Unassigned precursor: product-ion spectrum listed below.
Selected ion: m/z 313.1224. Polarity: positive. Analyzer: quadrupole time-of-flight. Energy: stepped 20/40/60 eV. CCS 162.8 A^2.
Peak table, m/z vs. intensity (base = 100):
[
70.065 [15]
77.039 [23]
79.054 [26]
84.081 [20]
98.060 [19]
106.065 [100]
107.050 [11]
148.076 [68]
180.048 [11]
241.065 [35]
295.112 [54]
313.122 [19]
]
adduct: [M+H]+
precursor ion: C14H21N2O4S+
neutral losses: H2O (water) to 295.112
formula: C14H20N2O4S
smiles: CC(=O)Nc1ccc(C)c(S(=O)(=O)N2CCCC2CO)c1
name: N-(3-{[2-(hydroxymethyl)pyrrolidin-1-yl]sulfonyl}-4-methylphenyl)acetamide
